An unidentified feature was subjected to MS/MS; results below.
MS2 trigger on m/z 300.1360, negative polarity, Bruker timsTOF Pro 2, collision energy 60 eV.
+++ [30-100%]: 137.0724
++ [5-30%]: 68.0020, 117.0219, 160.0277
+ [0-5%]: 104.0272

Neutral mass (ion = [M-H]-): 300.1360 + 1.0073 = 301.1433 Da.
Q: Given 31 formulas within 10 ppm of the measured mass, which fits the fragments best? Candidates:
C16H19N3O3 +2.1 ppm, 100%
C14H24NO4P -3.4 ppm, 100%
C11H20ClN7O +4.9 ppm, 100%
C10H20N7O2P +5.5 ppm, 100%
Candidate C16H19N3O3 preferred (+2.1 ppm, RDBE 9); candidates such as C14H24NO4P achieve the same coverage only with more heteroatom kinds.
Explaining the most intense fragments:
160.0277 C8H4N2O2-, loss of C8H14NO
68.0020 C2N2O-, loss of C14H18NO2
Substructure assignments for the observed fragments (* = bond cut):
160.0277 *Oc1ccc(-c2nnc(*)o2)cc1
68.0020 *c1nnc(*)o1
Structure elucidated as CCOc1ccc(-c2nnc(NC(=O)C3CCCC3)o2)cc1; its formula is C16H19N3O3.
